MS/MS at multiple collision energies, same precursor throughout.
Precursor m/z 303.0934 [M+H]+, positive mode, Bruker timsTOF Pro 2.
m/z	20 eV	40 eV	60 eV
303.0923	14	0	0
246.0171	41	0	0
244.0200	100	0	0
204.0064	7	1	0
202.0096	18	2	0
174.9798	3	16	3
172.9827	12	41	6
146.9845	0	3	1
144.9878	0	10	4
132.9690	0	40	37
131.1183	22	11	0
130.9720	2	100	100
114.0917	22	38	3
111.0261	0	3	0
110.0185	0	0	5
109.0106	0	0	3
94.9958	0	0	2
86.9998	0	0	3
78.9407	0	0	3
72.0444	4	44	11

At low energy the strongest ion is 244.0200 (C10H11ClNO2S+), but at high energy 130.9720 (C5H4ClS+) outgrows it.
{"fragments": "244.0200 C10H11ClNO2S+; 202.0096 C8H9ClNOS+; 172.9827 C7H6ClOS+; 131.1183 C6H15N2O+; 130.9720 C5H4ClS+; 114.0917 C6H12NO+; 72.0444 C3H6NO+", "formula": "C13H19ClN2O2S", "smiles": "CC(C)NC(=O)CCNC(=O)CCc1cc(Cl)cs1"}
